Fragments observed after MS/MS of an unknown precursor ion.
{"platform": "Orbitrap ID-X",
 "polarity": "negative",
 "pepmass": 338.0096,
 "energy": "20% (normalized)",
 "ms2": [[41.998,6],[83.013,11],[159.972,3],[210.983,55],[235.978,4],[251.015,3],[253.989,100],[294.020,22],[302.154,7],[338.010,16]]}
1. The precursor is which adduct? [M-H]-
2. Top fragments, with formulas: 294.020 C13H10Cl2N3O-; 253.989 C10H6Cl2N3O-; 210.983 C9H5Cl2N2-
3. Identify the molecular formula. C14H11Cl2N3O3
4. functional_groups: lactone, amide, benzene ring, imidazole, aryl chloride
5. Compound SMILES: O=C1CC(NC(=O)c2cn(-c3ccc(Cl)c(Cl)c3)cn2)CO1
